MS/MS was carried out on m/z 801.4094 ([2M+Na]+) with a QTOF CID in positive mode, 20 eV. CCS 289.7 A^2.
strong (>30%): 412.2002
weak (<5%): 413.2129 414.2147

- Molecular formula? C24H27N3O2
